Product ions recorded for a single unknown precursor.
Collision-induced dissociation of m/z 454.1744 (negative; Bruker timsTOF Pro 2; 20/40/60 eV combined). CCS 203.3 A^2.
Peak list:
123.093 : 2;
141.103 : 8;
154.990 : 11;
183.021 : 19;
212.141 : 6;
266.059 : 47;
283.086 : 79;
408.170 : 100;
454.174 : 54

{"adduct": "[M+HCOO]-", "neutral_mass": "409.1768", "precursor_ion": "C21H29ClN3O6-", "fragments": "408.170 C20H27ClN3O4-; 283.086 C13H16ClN2O3-; 266.059 C13H13ClNO3-; 212.141 C10H18N3O2-; 154.990 C7H4ClO2-; 141.103 C7H13N2O-", "formula": "C20H28ClN3O4", "smiles": "O=C(CCNC(=O)NC1CCCCC1)NCCc1cc(Cl)c2c(c1)OCCO2"}
